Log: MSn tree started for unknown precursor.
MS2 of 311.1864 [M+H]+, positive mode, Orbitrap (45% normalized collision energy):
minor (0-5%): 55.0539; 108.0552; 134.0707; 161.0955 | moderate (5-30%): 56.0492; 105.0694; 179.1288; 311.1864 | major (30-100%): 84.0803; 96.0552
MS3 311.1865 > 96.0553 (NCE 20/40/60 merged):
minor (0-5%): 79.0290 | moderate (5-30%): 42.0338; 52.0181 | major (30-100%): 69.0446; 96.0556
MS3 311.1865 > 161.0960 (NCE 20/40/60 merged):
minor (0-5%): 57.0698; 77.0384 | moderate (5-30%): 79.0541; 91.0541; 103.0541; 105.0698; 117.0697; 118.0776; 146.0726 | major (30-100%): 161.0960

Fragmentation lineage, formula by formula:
C18H23N4O+ -(C14H17NO)-> C4H6N3+
C18H23N4O+ -(C7H10N4)-> C11H13O+
Based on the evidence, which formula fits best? C18H22N4O
Give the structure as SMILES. O=C(CCc1ccccc1)N1CCC(Nc2ccncn2)CC1
